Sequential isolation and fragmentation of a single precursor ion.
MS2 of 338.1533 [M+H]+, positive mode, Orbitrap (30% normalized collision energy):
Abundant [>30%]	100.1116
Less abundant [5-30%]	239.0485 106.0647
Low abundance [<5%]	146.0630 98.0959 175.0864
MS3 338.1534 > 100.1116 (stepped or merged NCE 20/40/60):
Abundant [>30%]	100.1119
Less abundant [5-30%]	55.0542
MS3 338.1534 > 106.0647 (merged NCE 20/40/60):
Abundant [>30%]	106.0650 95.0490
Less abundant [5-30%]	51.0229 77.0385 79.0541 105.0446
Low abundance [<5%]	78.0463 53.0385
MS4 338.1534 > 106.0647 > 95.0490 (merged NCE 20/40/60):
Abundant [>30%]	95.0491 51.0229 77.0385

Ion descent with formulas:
C16H24N3O3S+ -(C10H10N2O3S)-> C6H14N+
C16H24N3O3S+ -(C9H16N2O3S)-> C7H8N+
{"formula": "C16H23N3O3S", "smiles": "CC1CCN(S(=O)(=O)NC2CCN(c3ccccc3)C2=O)CC1"}
